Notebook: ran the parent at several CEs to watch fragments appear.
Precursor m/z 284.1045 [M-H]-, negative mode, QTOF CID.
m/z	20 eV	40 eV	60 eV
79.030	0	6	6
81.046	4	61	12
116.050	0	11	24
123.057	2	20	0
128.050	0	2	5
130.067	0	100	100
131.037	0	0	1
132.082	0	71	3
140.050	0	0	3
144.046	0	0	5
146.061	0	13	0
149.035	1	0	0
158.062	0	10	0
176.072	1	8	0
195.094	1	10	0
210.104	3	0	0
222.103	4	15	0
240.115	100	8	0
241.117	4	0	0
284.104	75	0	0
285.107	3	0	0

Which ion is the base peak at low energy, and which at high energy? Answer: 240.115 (C14H14N3O-) and 130.067 (C9H8N-), respectively.
1. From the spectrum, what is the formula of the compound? C15H15N3O3
2. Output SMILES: Cc1c[nH]nc1C(=O)N1CC(CC(=O)O)c2ccccc21
